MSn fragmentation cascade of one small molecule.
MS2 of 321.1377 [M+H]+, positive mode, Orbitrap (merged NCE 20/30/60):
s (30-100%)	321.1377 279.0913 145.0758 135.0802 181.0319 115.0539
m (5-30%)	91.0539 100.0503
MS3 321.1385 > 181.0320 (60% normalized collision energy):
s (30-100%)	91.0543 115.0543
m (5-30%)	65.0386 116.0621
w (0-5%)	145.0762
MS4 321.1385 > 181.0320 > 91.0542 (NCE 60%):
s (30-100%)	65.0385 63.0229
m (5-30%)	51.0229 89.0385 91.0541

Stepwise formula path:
C15H21N4O2S+ -(C6H12N4)-> C9H9O2S+ -(C2H2O2S)-> C7H7+
FORMULA	C15H20N4O2S
SMILES	CC(C)n1ncnc1CNS(=O)(=O)c1ccc2c(c1)CCC2
